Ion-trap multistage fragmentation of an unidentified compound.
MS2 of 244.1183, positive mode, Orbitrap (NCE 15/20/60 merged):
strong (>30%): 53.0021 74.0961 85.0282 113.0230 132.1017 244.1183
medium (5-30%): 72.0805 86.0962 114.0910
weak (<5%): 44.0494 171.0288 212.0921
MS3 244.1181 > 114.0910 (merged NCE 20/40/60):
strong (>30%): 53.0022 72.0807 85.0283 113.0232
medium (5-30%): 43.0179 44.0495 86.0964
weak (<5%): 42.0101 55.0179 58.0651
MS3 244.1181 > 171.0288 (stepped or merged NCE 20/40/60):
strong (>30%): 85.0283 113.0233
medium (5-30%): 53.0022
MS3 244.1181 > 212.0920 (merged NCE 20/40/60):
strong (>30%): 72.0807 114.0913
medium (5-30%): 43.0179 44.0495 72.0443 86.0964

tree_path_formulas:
C11H18NO5+ -(C5H6O4)-> C6H12NO+
C11H18NO5+ -(C4H11N)-> C7H7O5+
C11H18NO5+ -(CH4O)-> C10H14NO4+
Q: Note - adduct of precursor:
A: [M+H]+
Q: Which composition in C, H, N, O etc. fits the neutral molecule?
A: C11H17NO5
Q: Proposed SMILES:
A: CCN(CC)C(=O)COC(=O)C=CC(=O)OC
Q: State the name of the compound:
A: Tepilamide
